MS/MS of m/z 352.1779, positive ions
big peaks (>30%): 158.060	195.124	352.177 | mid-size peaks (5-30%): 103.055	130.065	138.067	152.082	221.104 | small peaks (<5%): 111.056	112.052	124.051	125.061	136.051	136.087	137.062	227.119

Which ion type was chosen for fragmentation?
[M+H]+
Anyone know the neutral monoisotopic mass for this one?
351.1695
Formula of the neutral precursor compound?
C19H21N5O2
Identify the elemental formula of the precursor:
C19H22N5O2+
Fragment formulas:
195.124 C9H15N4O+, 158.060 C10H8NO+, 152.082 C7H10N3O+, 138.067 C6H8N3O+, 130.065 C9H8N+
How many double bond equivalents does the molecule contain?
12
Structural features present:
amide; methoxy; benzene ring; indole; piperazine; pyrimidine
Give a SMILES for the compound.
COc1cc(N2CCN(C(=O)c3cc4ccc(C)cc4[nH]3)CC2)ncn1
MS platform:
Bruker timsTOF Pro 2
Collision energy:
20/40/60 eV combined
CCS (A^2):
192.0
